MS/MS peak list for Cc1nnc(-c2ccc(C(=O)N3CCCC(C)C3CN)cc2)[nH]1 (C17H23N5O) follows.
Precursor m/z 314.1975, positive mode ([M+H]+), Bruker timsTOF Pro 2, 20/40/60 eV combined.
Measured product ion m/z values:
314.198 862
297.171 592
203.093 41
186.067 999
160.086 22
158.072 692
131.061 62
130.065 28
117.045 159
112.112 208
103.054 46
95.086 77
90.034 125
77.039 21
67.054 24
